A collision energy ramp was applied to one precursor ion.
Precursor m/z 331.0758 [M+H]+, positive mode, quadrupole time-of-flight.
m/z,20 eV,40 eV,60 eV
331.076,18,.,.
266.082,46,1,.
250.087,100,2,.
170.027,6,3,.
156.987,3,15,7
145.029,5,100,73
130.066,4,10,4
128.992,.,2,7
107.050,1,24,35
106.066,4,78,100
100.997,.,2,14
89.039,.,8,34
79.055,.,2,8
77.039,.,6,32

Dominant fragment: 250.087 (C16H12NO2+) at low energy, 106.066 (C7H8N+) at high energy.
1. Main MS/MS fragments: 250.087 C16H12NO2+, 145.029 C9H5O2+, 106.066 C7H8N+, 89.039 C7H5+, 77.039 C6H5+
2. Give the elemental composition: C16H14N2O4S
3. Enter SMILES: NS(=O)(=O)c1ccc(CNC(=O)c2cc3ccccc3o2)cc1
